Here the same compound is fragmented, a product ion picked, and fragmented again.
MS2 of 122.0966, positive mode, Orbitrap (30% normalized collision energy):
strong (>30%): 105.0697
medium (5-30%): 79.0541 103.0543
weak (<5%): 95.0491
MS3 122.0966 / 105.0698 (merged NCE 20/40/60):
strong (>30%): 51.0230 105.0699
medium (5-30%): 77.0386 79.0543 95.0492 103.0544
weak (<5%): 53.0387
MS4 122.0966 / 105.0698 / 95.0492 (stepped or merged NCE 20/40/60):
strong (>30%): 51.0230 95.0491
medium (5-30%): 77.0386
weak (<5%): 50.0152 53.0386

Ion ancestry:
C8H12N+, minus H3N gives C8H9+
{"adduct": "[M+H]+", "formula": "C8H11N", "class": "Phenethylamines", "smiles": "NCCc1ccccc1", "name": "Phenethylamine", "reported_from": "Senegalia berlandieri, Homo sapiens and others"}
